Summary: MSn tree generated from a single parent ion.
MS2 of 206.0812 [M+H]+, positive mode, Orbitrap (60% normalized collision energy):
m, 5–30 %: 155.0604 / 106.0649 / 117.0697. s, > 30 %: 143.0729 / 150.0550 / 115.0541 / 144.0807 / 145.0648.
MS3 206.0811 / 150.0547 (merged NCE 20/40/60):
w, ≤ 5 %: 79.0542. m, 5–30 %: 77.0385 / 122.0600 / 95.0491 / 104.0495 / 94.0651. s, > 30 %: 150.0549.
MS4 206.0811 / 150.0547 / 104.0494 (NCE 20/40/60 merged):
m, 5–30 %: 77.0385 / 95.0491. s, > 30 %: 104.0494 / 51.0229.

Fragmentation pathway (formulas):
C11H12NO3+, minus C3H4O gives C8H8NO2+, minus CH2O2 gives C7H6N+
1. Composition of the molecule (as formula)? C11H11NO3
2. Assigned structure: O=C1CCCc2cc(C(=O)O)ccc2N1
